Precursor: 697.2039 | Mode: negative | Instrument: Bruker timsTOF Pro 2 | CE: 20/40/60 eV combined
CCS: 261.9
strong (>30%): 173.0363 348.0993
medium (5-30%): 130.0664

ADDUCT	[2M-H]-
NEUTRAL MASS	349.1063
FORMULA	C19H15N3O4
PRECURSOR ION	C38H29N6O8-
RDBE	14
SMILES	O=C(NC1(C(=O)O)Cc2ccccc2C1)c1n[nH]c(=O)c2ccccc12
